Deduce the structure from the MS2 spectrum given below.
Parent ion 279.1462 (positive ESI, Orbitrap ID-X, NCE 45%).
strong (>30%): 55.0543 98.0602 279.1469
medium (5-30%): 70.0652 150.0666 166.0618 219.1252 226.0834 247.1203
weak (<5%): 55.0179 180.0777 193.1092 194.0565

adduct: [M+H]+
neutral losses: CH4O (methanol) to 247.1203
diagnostic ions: 70.0652 = pyrrolinium (proline/pyrrolidine immonium)
formula: C13H18N4O3
smiles: COC(=O)C1CCc2nnc(C(=O)N3CCCC3)n2C1
